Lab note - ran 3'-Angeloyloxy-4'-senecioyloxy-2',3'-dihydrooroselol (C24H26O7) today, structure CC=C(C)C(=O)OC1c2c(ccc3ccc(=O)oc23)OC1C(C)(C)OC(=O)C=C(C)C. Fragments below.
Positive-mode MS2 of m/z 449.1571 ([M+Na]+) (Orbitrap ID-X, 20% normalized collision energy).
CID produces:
<83.0489, 0.020> C5H7O+; <123.0416, 0.041> C5H8NaO2+; <227.0704, 0.338> C14H11O3+; <249.0523, 1.000> C14H10NaO3+; <267.0625, 0.041> C14H12NaO4+; <349.1055, 0.027> C19H18NaO5+; <449.1576, 0.073> C24H26NaO7+
